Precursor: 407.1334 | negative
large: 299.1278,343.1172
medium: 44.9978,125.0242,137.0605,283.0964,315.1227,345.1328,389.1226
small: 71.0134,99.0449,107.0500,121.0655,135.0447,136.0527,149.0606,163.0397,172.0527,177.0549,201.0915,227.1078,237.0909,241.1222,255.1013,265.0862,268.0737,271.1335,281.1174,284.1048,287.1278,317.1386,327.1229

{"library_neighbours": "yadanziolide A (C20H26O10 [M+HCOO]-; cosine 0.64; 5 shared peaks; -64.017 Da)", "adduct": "[M-H]-", "candidate_formulas": "C20H23F2N2O3P (-1.9 ppm), C18H26F2O6S (-2.8 ppm), C14H17FN10O4 (-2.8 ppm), C20H24O9 (-3.3 ppm), C11H26F2N6O4S2 (-4.5 ppm); 89 CHNOPSFCl formulas within 5 ppm", "formula": "C20H24O9", "fragments": "389.1226 C20H21O8-, 343.1172 C19H19O6-, 299.1278 C18H19O4-", "neutral_losses": "H2O (water) to 389.1226", "smiles": "C=C1C(O)C2(O)OCC34C(CC5C(C)=CC(=O)C(O)C5(C)C23)OC(=O)C(O)C14O", "name": "Eurycomanone", "reported_from": "Eurycoma longifolia", "instrument": "Orbitrap ID-X, MSn scans merged into one pseudo-MS2", "collision_energy": "NCE 15/20/40/60 merged"}
